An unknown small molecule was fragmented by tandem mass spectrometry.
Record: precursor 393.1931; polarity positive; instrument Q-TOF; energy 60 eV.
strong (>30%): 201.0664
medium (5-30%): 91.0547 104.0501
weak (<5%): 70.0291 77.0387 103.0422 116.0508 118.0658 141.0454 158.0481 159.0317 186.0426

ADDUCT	[M+H]+
PRECURSOR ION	C22H25N4O3+
FRAGMENTS	201.0664 C11H9N2O2+, 104.0501 C7H6N+, 91.0547 C7H7+
FORMULA	C22H24N4O3
SMILES	COc1cn(-c2ccccc2)nc1C(=O)NCCC(=O)N(C)Cc1ccccc1
NAME	N-benzyl-3-[(4-methoxy-1-phenyl-1H-pyrazol-3-yl)formamido]-N-methylpropanamide
